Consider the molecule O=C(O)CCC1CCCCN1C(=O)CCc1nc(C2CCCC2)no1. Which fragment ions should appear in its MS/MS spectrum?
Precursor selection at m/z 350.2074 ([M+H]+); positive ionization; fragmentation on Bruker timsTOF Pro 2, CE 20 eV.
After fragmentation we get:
mz,intensity
100.0401,3
125.0346,9
140.1074,33
158.1185,4
165.0665,46
193.0979,34
240.1235,11
350.2079,100
CCS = 186.8
